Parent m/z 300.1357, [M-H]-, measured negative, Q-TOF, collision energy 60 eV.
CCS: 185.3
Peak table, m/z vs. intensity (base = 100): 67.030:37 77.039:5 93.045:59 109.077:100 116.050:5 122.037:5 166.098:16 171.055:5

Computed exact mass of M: 301.1426
Any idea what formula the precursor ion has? C16H18N3O3-
Major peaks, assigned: 166.098 C8H12N3O-, 122.037 C5H4N3O-, 116.050 C8H6N-, 109.077 C6H9N2-, 93.045 C5H5N2-, 77.039 C6H5-, 67.030 C3H3N2-
What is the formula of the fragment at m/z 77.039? C6H5-
Which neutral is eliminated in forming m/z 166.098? C8H6O2
What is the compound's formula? C16H19N3O3
How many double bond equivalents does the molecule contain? 9
Moieties: carboxylic acid; amide; benzene ring; pyrazole
Please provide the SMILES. CC(C)n1ccc(C(=O)N(C)Cc2ccc(C(=O)O)cc2)n1
